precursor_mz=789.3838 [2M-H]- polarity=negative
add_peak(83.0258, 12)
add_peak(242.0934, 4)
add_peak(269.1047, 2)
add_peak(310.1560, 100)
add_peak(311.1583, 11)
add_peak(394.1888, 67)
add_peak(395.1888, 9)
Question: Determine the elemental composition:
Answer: C21H25N5O3
Question: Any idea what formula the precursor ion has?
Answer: C42H49N10O6-
Question: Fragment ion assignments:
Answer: 394.1888 C21H24N5O3-, 310.1560 C18H20N3O2-, 242.0934 C13H12N3O2-, 83.0258 C3H3N2O-
Question: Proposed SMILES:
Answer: Cc1nc(C2(NC(=O)c3ccc4c(c3)[nH]c(=O)n4C3CCCC3)CCCC2)no1
Question: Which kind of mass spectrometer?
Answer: Bruker timsTOF Pro 2
Question: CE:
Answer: 60 eV
Question: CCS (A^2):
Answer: 284.9
